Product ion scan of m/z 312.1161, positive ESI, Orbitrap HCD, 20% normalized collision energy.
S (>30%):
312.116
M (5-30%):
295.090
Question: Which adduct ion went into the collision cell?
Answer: [M+H]+
Question: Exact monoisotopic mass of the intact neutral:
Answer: 311.1092
Question: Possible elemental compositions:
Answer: C9H21N5O3S2 (+0.8 ppm), C17H17N3OS (-1.3 ppm), C14H15F2N3O3 (+2.2 ppm), C14H18FN3O2S (-5.0 ppm); 20 CHNOPSFCl formulas within 5 ppm
Question: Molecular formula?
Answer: C17H17N3OS
Question: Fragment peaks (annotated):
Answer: 295.090 C17H15N2OS+
Question: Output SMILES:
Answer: Nn1c(Cc2ccccc2)nc2sc3c(c2c1=O)CCCC3
